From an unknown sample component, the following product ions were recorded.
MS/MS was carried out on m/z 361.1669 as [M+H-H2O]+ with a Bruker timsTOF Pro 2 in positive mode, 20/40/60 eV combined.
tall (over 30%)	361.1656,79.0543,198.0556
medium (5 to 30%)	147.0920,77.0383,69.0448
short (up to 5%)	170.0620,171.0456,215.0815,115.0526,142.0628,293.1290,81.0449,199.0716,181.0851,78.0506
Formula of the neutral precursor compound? C21H22N4O3
What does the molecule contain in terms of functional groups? amide; alcohol; benzene ring; pyridine; pyrazole
Annotated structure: O=C(NC1CC(Cn2cccn2)CC1O)c1ccncc1Oc1ccccc1
